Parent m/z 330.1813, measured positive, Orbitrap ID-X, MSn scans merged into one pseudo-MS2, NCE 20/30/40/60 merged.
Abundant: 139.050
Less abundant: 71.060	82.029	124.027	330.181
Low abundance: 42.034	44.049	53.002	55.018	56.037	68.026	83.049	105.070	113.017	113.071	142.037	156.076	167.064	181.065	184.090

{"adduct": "[M+H]+", "formula": "C18H23N3O3", "smiles": "COc1nn(C)cc1C(=O)NCC1(c2ccccc2)CCOCC1"}
